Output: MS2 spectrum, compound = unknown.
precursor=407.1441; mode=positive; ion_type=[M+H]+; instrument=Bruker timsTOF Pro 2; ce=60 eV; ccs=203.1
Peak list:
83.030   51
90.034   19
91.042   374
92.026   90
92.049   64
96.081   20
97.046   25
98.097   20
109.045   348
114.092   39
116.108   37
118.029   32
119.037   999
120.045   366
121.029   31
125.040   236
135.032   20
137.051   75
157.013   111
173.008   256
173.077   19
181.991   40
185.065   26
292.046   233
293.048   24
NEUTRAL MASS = 406.1363
FRAGMENTS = 173.008 C7H6FO2S+, 120.045 C7H6NO+, 109.045 C7H6F+
FORMULA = C20H23FN2O4S
RDBE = 10
SMILES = Cc1ccc(S(=O)(=O)Nc2ccc(C(=O)N3CCC(CO)CC3)cc2)c(F)c1
